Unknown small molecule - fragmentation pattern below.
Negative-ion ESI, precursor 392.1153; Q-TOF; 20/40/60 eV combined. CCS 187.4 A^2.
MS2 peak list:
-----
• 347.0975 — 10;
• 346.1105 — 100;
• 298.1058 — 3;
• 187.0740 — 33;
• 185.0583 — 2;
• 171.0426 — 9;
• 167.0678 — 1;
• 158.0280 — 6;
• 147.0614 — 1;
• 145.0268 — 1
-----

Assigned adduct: [M+HCOO]-. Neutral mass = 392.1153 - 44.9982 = 347.1171 Da.
Mass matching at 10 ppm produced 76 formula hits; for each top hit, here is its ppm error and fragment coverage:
C14H14F5N5 +0.5 ppm, 100%
C16H20F3NO2S +1.2 ppm, 100%
C12H22N5O3PS -2.9 ppm, 100%
C13H22ClN5O2S -3.4 ppm, 100%
Fragment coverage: C16H20F3NO2S equals C14H14F5N5. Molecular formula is C16H20F3NO2S (+1.2 ppm, RDBE 6).
Diagnostic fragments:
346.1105 C16H19F3NO2S-, loss of formic acid from the adduct (CH2O2)
187.0740 C10H10F3-, loss of C7H11NO4S
171.0426 C9H6F3-, loss of C8H15NO4S
158.0280 C6H8NO2S-, loss of C11H13F3O2
Bond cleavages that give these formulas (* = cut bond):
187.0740 *C(CC)c1cccc(C(F)(F)F)c1
171.0426 *CC(*)c1cccc(C(F)(F)F)c1
158.0280 *C(=O)NCC1(O)CCSC1
The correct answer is N-[(3-hydroxythiolan-3-yl)methyl]-2-[3-(trifluoromethyl)phenyl]butanamide, C16H20F3NO2S, SMILES CCC(C(=O)NCC1(O)CCSC1)c1cccc(C(F)(F)F)c1.
